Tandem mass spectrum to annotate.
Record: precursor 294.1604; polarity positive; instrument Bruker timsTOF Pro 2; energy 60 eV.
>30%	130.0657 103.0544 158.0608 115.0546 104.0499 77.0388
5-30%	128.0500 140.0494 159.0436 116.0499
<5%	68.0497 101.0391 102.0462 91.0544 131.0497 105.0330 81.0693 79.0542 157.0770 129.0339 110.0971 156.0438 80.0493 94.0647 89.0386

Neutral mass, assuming [M+H]+: 294.1604 - 1.0073 = 293.1531 Da.
We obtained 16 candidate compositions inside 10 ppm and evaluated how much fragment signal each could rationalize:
C18H19N3O +1.1 ppm, 100%
C15H20FN3O2 -2.8 ppm, 96%
C16H24NO2P -4.6 ppm, 95%
best_formula=C18H19N3O ppm_error=+1.1 rdbe=11
Taking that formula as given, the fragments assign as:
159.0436 C8H5N3O+, loss of C10H15
140.0494 C10H6N+, loss of C8H14N2O
105.0330 C7H5O+, loss of C11H15N3
104.0499 C7H6N+, loss of C11H14N2O
91.0544 C7H7+, loss of C11H13N3O
81.0693 C6H9+, loss of C12H11N3O
79.0542 C6H7+, loss of C12H13N3O
77.0388 C6H5+, loss of C12H15N3O; phenyl
68.0497 C4H6N+, loss of C14H14N2O
Pieces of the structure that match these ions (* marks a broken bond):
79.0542 *c1ccccc1
77.0388 *c1ccccc1
68.0497 *C1CCN(*)C1
Conclusion: 5-(3-cyclopropylpyrrolidine-1-carbonyl)-4-phenylpyrimidine, C18H19N3O, O=C(c1cncnc1-c1ccccc1)N1CCC(C2CC2)C1.
